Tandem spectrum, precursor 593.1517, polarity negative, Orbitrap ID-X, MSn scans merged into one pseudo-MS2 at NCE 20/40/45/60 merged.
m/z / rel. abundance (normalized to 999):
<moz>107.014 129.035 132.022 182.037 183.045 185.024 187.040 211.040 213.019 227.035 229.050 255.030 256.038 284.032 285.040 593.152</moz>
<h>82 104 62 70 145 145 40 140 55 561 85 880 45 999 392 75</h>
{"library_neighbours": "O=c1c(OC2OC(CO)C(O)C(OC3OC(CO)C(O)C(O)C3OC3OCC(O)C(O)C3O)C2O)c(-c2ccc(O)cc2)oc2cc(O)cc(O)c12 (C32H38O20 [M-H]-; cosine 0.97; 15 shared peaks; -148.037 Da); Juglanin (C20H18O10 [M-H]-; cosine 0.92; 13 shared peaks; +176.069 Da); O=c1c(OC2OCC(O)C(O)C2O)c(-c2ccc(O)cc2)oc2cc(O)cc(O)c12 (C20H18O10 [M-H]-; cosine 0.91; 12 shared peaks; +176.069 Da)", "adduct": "[M-H]-", "candidate_formulas": "C27H30O15 (+0.9 ppm), C17H35F4N4O8PS2 (+3.3 ppm), C20H32ClF4N6O4PS (+3.7 ppm), C24H30N6O8S2 (+3.9 ppm), C26H29Cl2FN6O5 (+4.9 ppm); 455 CHNOPSFCl formulas within 5 ppm", "formula": "C27H30O15", "rdbe": "13", "smiles": "CC1OC(OCC2OC(Oc3c(-c4ccc(O)cc4)oc4cc(O)cc(O)c4c3=O)C(O)C(O)C2O)C(O)C(O)C1O", "name": "Kaempferol 3-robinobioside", "reported_from": "Ginkgo biloba, Camellia sinensis, Prunus avium and 135 more"}
